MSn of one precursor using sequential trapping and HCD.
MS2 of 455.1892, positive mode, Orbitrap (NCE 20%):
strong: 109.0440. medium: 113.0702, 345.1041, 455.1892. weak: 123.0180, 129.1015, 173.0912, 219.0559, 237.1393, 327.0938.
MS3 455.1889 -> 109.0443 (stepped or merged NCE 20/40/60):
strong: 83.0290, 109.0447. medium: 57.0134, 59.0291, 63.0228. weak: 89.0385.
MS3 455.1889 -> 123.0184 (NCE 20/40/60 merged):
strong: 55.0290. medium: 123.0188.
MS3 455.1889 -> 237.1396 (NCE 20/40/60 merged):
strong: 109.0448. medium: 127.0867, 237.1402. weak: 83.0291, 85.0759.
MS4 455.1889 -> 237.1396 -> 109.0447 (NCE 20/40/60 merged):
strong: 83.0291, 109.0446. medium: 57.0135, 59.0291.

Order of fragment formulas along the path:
C24H25F2N4O3+ -(C17H19FN4O3)-> C7H6F+
adduct: [M+H]+
formula: C24H24F2N4O3
smiles: c1cc(F)ccc1Cn1cc(C(=O)N2CCN(C(C)=O)CC2)c(OCc2ccc(F)cc2)n1
